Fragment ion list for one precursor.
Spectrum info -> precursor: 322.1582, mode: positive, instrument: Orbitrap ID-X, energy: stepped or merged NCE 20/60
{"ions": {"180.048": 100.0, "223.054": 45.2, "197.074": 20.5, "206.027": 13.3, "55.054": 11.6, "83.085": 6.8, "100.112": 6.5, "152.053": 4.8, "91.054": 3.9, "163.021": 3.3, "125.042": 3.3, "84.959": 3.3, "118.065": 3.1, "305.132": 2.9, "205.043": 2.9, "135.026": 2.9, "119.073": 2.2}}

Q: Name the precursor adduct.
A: [M+H]+
Q: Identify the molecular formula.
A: C16H23N3O2S
Q: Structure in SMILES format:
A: O=C(Nc1sc2c(c1C(N)=O)CCCC2)NC1CCCCC1
